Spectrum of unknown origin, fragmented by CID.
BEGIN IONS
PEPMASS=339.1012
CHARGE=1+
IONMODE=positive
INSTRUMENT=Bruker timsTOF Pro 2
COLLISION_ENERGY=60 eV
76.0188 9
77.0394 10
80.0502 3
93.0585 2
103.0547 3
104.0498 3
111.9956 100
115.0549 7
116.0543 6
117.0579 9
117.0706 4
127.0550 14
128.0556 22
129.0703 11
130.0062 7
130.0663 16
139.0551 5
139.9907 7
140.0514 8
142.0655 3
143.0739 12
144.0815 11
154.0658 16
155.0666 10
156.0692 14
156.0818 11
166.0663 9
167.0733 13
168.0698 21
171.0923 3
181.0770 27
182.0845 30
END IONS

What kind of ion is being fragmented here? [M+H]+
exact_mass_neutral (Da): 338.0934
Looking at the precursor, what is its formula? C18H16ClN4O+
Formula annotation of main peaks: 182.0845 C12H10N2+, 167.0733 C12H9N+, 166.0663 C12H8N+, 156.0818 C11H10N+, 154.0658 C11H8N+, 111.9956 C5H3ClN+, 77.0394 C6H5+, 76.0188 C5H2N+
m/z 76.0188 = C5H2N+
Single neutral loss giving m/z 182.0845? C6H6ClN2O
Class-specific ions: 77.0394 = phenyl
What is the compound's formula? C18H15ClN4O
Unsaturation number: 13
Present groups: amide; benzene ring; pyridine; pyrazole; aryl chloride
Tentative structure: O=C(c1ccc(Cl)cn1)N1CCc2c(cnn2-c2ccccc2)C1
